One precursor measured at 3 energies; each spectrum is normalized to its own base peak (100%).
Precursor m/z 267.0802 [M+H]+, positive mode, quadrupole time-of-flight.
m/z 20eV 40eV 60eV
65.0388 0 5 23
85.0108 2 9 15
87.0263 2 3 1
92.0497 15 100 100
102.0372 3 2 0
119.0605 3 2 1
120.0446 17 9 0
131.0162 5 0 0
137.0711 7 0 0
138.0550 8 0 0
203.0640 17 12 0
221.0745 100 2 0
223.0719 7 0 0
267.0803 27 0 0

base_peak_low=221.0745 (C11H13N2OS+); base_peak_high=92.0497 (C6H6N+)
Q: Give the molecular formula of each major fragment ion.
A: 221.0745 C11H13N2OS+; 203.0640 C11H11N2S+; 120.0446 C7H6NO+; 92.0497 C6H6N+; 85.0108 C4H5S+; 65.0388 C5H5+
Q: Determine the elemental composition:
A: C12H14N2O3S
Q: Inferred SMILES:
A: Cc1cccc(C(=O)NC2(C(=O)O)CCSC2)n1
Q: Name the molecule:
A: 3-(6-methylpyridine-2-amido)thiolane-3-carboxylic acid
